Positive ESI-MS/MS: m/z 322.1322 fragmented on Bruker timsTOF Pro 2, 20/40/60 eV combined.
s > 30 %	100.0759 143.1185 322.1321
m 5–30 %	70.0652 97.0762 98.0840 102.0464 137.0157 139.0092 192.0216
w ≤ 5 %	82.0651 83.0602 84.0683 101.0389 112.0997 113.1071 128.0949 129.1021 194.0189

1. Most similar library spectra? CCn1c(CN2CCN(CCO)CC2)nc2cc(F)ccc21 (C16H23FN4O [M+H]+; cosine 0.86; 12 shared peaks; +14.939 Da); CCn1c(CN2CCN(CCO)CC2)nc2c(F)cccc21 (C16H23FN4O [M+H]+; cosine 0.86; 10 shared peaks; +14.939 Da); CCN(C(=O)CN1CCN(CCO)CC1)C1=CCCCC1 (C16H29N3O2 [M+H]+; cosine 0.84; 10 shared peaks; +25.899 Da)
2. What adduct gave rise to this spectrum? [M+H]+
3. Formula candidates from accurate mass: C9H20ClN9S (-0.5 ppm), C16H20ClN3O2 (+1.6 ppm), C14H16F5N3 (-4.7 ppm); 45 CHNOPSFCl formulas within 10 ppm
4. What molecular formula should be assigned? C16H20ClN3O2
5. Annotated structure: OCCN1CCN(Cc2ncc(-c3cccc(Cl)c3)o2)CC1
